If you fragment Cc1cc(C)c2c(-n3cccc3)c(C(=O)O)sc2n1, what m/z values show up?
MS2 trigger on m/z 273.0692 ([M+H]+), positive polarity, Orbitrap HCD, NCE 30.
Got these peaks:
strong (>30%): 229.0796 [C13H13N2S+]
medium (5-30%): 196.0995 214.0562 [C12H10N2S+]
weak (<5%): 162.0370 [C9H8NS+] 187.0450 195.0917 202.0688 227.0638 [C13H11N2S+] 273.0695 [C14H13N2O2S+]
